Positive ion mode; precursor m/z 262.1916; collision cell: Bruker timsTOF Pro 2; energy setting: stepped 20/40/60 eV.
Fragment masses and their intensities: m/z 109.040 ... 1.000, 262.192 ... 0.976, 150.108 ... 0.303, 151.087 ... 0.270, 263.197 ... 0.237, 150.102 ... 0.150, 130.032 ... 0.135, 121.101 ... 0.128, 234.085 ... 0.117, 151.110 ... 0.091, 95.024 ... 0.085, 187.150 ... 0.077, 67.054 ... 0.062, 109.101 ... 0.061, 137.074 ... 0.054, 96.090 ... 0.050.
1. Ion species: [M+H-H2O]+
2. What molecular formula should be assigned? C15H25N3O2
3. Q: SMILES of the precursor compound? Cc1cc(C(=O)NCC2(CCO)CCC2)nn1C(C)C
